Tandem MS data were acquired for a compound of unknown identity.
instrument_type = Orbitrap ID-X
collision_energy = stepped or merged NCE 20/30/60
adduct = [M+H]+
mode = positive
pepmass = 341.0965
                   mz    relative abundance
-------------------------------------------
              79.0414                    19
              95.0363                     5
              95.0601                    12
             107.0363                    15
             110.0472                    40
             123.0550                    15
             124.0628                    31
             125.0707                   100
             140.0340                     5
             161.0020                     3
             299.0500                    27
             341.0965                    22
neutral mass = 340.0893
precursor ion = C15H18FN2O4S+
fragments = 299.0500 C12H12FN2O4S+, 125.0707 C6H9N2O+, 124.0628 C6H8N2O+, 110.0472 C5H6N2O+, 79.0414 C5H5N+
neutral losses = C3H6 (propene) to 299.0500
formula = C15H17FN2O4S
rdbe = 8
groups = methoxy; aniline nitrogen; sulfonamide; benzene ring; pyridine; aryl fluoride
smiles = COc1ncccc1NS(=O)(=O)c1cc(F)ccc1OC(C)C
